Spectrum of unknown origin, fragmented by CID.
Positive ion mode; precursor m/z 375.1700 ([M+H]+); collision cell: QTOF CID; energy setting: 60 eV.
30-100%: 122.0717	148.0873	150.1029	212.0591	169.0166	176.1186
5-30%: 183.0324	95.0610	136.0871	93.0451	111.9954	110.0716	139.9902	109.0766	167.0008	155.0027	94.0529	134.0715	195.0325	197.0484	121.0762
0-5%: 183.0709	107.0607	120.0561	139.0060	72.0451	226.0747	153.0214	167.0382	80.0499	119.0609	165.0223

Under [M+H]+, neutral M equals 375.1700 - 1.0073 = 374.1627 Da.
Candidate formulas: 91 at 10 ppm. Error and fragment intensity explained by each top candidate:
C18H23ClN6O +1.4 ppm, 99%
C17H23N6O2P +1.9 ppm, 100%
C16H22N8OS -2.7 ppm, 98%
C16H19FN8O2 +3.3 ppm, 98%
Both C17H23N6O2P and C18H23ClN6O rationalize the MS/MS pattern to the same extent, and the correct formula is C18H23ClN6O (+1.4 ppm, RDBE 10).
Fragments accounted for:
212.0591 C9H11ClN3O+, loss of C9H13N3
183.0324 C8H8ClN2O+, loss of C10H16N4
176.1186 C10H14N3+, loss of C8H10ClN3O
169.0166 C7H6ClN2O+, loss of C11H18N4
150.1029 C8H12N3+, loss of C10H12ClN3O
148.0873 C8H10N3+, loss of C10H14ClN3O
136.0871 C7H10N3+, loss of C11H14ClN3O
122.0717 C6H8N3+, loss of C12H16ClN3O
95.0610 C5H7N2+, loss of C13H17ClN4O
Structure: Cc1ccc(N2CCCN(c3ncc(C(=O)N(C)C)cc3Cl)CC2)nn1 (C18H23ClN6O).
